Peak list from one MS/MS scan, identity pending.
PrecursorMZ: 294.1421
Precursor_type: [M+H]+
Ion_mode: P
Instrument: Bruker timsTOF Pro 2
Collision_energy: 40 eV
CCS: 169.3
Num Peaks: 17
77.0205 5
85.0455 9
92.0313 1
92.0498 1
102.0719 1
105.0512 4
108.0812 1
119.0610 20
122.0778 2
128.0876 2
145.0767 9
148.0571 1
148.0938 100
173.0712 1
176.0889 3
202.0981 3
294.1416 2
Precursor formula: C15H18F2N3O+
Assign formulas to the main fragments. 176.0889 C8H12F2NO+, 148.0938 C7H12F2N+, 105.0512 C5H7F2+, 85.0455 C5H6F+, 77.0205 C3H3F2+
What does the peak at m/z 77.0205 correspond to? C3H3F2+
Chemical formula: C15H17F2N3O
Ring/double-bond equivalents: 8
Record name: 2-(1H-1,3-benzodiazol-1-yl)-1-[3-(2,2-difluoroethyl)azetidin-1-yl]propan-1-one
In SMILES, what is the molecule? CC(C(=O)N1CC(CC(F)F)C1)n1cnc2ccccc21
